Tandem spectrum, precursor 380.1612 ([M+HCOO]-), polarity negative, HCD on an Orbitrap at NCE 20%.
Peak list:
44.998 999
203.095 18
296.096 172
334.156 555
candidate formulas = C20H21N3O2 (-1.1 ppm), C15H22ClN7 (+1.4 ppm), C14H26ClF4NO (-2.7 ppm), C15H24F3N3S (-3.9 ppm); 19 CHNOPSFCl formulas within 5 ppm
formula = C20H21N3O2
fragments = 334.156 C20H20N3O2-
rdbe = 12
groups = amide, benzene ring, pyridine, imidazole
smiles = O=C(Nc1cccc(OCc2cn3ccccc3n2)c1)C1CCCC1
